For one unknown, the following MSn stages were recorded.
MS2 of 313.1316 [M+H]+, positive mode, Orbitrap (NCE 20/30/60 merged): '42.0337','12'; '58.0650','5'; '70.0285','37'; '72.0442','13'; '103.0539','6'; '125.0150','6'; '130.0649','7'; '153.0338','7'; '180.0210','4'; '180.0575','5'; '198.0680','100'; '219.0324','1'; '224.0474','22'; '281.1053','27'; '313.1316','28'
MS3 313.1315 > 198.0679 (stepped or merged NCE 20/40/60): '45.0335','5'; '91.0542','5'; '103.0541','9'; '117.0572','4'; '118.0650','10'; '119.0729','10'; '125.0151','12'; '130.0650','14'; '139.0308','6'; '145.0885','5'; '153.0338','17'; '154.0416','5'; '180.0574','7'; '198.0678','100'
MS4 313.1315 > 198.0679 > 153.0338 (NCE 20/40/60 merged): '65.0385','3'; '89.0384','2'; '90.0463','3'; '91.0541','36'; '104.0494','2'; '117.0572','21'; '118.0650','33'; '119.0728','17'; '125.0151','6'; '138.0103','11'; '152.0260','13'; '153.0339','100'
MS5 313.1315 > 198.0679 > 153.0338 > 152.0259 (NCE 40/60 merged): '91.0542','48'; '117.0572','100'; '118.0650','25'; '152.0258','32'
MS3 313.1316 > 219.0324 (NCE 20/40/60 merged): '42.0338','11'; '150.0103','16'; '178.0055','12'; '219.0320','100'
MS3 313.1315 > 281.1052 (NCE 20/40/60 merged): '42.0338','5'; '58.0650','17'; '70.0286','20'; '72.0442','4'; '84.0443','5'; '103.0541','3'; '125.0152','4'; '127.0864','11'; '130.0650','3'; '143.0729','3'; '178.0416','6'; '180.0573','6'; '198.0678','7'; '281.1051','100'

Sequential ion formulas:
C15H22ClN2O3+ -(C5H9NO2)-> C10H13ClNO+ -(C2H5O)-> C8H8ClN+ -(H)-> C8H7ClN+
C15H22ClN2O3+ -(C4H14O2)-> C11H8ClN2O+
C15H22ClN2O3+ -(CH4O)-> C14H18ClN2O2+
Question: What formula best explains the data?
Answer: C15H21ClN2O3
Question: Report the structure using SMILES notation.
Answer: COCC(C)NC(=O)N1CCOC(c2ccc(Cl)cc2)C1
